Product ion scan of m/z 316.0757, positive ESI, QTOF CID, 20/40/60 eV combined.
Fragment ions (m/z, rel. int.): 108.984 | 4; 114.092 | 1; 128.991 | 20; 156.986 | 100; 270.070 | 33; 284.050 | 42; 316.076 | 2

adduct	[M+H]+
formula	C14H15ClFNO4
name	1-(2-chloro-6-fluorobenzoyl)-2-(methoxymethyl)pyrrolidine-2-carboxylic acid
smiles	COCC1(C(=O)O)CCCN1C(=O)c1c(F)cccc1Cl
